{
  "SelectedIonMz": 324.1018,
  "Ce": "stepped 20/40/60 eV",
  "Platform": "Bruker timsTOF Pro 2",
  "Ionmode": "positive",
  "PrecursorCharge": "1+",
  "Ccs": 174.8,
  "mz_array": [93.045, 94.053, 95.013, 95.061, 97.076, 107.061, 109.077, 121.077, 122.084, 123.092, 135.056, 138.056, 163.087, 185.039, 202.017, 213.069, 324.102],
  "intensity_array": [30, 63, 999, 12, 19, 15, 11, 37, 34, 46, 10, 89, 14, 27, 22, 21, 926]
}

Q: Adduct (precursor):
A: [M+H]+
Q: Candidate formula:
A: C14H17N3O4S
Q: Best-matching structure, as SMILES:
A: CCn1cc(C2CS(=O)(=O)CCN2C(=O)c2ccco2)cn1
